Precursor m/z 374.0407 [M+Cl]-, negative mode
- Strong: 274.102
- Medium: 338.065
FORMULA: C14H17N3O3S2
FRAGMENTS: 338.065 C14H16N3O3S2-; 274.102 C14H16N3OS-
NEUTRAL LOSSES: ClH (hydrogen chloride) to 338.065
RDBE: 8
SMILES: CC(C)(C)n1nc2c(c1NC(=O)c1cccs1)CS(=O)(=O)C2
INSTRUMENT: Orbitrap ID-X
COLLISION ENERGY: NCE 30
